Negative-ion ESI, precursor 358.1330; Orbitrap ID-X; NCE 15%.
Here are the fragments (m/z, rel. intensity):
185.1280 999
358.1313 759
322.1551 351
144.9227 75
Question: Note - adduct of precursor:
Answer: [M+Cl]-
Question: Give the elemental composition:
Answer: C16H22FN3O3
Question: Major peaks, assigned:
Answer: 322.1551 C16H21FN3O3-; 185.1280 C9H17N2O2-
Question: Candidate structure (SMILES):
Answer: c1cc(NC(=O)OC2CCCC(NC(=O)NCC)C2)ccc1F
Question: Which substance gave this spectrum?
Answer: 3-(3-Ethylureido)cyclohexyl (4-fluorophenyl)carbamate
